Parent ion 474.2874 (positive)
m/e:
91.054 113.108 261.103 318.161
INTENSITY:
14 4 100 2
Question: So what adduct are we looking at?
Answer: [M+H]+
Question: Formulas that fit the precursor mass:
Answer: C18H44N5O5PS (+0.1 ppm), C18H42ClFN7O2P (-1.9 ppm), C19H37FN9O2P (+2.0 ppm), C28H35N5O2 (+2.2 ppm), C16H41ClN9O3P (+9.0 ppm); 93 CHNOPSFCl formulas within 10 ppm
Question: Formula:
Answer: C28H35N5O2
Question: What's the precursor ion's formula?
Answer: C28H36N5O2+
Question: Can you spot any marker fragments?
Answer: 91.054 = benzyl/tropylium
Question: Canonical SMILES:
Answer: CC(C)(C)NC(=O)CN1CCCN(C(=O)c2cn(Cc3ccccc3)nc2-c2ccccc2)CC1
Question: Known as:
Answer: 2-[4-(1-benzyl-3-phenyl-1H-pyrazole-4-carbonyl)-1,4-diazepan-1-yl]-N-tert-butylacetamide
Question: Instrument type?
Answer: Bruker timsTOF Pro 2
Question: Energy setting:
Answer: 40 eV
Question: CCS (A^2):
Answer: 222.6
